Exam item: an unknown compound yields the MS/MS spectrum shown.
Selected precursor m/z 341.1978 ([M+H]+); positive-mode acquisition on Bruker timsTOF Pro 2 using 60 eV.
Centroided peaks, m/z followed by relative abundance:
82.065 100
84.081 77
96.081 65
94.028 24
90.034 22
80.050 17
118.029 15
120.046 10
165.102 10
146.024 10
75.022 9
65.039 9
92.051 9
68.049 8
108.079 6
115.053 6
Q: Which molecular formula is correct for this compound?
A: C19H24N4O2
Q: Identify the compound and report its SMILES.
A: CN(C)C(=O)c1cccc(NC(=O)c2cccn2C2CCNCC2)c1
